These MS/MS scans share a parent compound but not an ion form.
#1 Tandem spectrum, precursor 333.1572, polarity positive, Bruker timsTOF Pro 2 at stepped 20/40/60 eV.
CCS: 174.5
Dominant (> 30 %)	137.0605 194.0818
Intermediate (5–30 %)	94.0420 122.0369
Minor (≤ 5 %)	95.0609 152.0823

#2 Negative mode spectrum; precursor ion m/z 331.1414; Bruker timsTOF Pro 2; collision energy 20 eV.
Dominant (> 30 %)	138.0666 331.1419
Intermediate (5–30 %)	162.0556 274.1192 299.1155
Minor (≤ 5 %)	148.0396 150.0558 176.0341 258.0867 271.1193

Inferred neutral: 332.1499 from 333.1572 as [M+H]+; 332.1487 from 331.1414 as [M-H]-
{"formula": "C16H20N4O4", "fragments": "from the [M+H]+ precursor, 194.0818 C10H12NO3+; 137.0605 C8H9O2+; 122.0369 C5H4N3O+; 94.0420 C4H4N3+", "smiles": "COc1cc(CNC(=O)Cn2cc(C)cn2)ccc1OCC(N)=O"}
